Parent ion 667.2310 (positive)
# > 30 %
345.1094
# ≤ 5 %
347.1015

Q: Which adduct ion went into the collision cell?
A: [2M+Na]+
Q: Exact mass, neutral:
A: 322.1197
Q: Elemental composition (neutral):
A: C15H19ClN4O2
Q: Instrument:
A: Bruker timsTOF Pro 2
Q: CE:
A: 20/40/60 eV combined
Q: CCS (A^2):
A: 245.6
